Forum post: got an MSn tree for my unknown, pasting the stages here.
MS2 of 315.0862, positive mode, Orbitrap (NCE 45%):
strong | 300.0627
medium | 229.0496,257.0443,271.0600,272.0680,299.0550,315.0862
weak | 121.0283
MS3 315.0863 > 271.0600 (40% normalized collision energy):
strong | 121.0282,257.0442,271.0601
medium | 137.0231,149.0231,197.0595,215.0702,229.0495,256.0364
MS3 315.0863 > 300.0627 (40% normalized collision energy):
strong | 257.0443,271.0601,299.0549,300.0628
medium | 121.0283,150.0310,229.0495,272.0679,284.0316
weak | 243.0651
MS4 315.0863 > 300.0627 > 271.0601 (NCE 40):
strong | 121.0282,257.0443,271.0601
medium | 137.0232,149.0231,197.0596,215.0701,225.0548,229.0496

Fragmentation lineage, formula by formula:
C17H15O6+ -(C2H4O)-> C15H11O5+
C17H15O6+ -(CH3)-> C16H12O6+ -(CHO)-> C15H11O5+
adduct: [M+H]+
formula: C17H14O6
smiles: c1(OC)c(-c2ccc(O)cc2)oc2cc(OC)cc(O)c2c1=O
name: Kumatakenin
